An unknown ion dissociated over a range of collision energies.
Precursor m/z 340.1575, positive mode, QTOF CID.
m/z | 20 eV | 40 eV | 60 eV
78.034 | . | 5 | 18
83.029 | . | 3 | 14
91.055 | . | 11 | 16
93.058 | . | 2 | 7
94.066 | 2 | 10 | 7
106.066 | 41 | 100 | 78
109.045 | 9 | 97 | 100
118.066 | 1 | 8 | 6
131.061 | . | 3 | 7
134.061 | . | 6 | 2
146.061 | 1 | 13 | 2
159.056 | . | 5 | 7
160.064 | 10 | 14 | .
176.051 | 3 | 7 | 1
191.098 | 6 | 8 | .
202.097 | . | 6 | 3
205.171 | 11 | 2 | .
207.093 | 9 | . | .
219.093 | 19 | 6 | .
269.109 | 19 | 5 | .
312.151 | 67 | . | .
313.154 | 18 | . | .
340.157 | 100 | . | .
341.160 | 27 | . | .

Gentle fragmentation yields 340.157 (C18H19FN5O+) as the main ion, while stronger fragmentation makes 109.045 (C7H6F+) the main ion.
In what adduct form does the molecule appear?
[M+H]+
Exercise: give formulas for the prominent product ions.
146.061 C9H8NO+; 109.045 C7H6F+; 94.066 C6H8N+; 78.034 C5H4N+
Which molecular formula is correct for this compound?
C18H18FN5O
What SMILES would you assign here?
C(Cc1ccccn1)N(C)C(=O)c1cn(Cc2cccc(F)c2)nn1
Compound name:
1-[(3-fluorophenyl)methyl]-N-methyl-N-[2-(pyridin-2-yl)ethyl]-1H-1,2,3-triazole-4-carboxamide
